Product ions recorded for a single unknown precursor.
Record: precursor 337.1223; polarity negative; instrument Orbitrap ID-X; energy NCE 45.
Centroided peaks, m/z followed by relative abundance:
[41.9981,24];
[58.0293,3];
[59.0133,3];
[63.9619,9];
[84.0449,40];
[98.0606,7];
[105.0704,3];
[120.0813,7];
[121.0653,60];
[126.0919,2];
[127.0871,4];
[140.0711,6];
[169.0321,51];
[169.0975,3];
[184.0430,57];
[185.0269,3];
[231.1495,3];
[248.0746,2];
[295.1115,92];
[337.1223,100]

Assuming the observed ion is [M-H]-, M is 337.1223 + 1.0073 = 338.1296 Da.
Elemental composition C16H22N2O4S (-1.3 ppm, RDBE 7), picked from 35 formulas within 5 ppm.
MS2 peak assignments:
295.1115 C14H19N2O3S-, loss of ketene (C2H2O)
184.0430 C8H10NO2S-, loss of C8H11NO2
169.0321 C8H9O2S-, loss of C8H12N2O2
84.0449 C4H6NO-, loss of C12H15NO3S
41.9981 CNO-, loss of C15H21NO3S; cyanate
Correct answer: CC(=O)N1CCCC(C(=O)NS(=O)(=O)c2ccc(C)c(C)c2)C1 with formula C16H22N2O4S
